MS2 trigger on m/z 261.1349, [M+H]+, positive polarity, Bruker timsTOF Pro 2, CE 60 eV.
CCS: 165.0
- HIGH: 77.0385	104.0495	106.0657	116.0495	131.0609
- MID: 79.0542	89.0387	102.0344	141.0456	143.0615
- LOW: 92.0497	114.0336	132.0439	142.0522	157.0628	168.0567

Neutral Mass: 260.1273
Precursor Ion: C13H17N4O2+
Fragments: 143.0615 C9H7N2+, 142.0522 C9H6N2+, 141.0456 C9H5N2+, 79.0542 C6H7+, 77.0385 C6H5+
Diagnostic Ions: 77.0385 = phenyl
Formula: C13H16N4O2
Rdbe: 8
Groups: alcohol; urea; benzene ring; pyrazole
Smiles: O=C(NCCCO)Nc1cnn(-c2ccccc2)c1
Name: 3-(3-hydroxypropyl)-1-(1-phenyl-1H-pyrazol-4-yl)urea
